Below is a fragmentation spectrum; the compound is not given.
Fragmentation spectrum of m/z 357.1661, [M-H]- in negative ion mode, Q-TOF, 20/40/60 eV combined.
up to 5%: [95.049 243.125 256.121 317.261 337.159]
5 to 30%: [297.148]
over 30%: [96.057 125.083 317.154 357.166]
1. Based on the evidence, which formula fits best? C15H21F3N6O
2. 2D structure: Cc1nc(CCNC(=O)C(C)c2c(C)nn(CC(F)(F)F)c2C)n[nH]1
